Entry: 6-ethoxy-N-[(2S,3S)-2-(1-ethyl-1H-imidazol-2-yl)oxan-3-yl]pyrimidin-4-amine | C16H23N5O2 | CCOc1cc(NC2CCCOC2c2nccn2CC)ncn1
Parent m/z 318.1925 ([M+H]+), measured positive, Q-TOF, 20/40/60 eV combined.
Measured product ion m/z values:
179.118[999] C10H15N2O+;
318.193[871] C16H24N5O2+;
151.087[525] C8H11N2O+;
123.056[120] C6H7N2O+;
82.053[114] C4H6N2+;
110.084[112] C6H10N2+;
109.076[99] C6H9N2+;
81.045[74] C4H5N2+
CCS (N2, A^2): 177.6
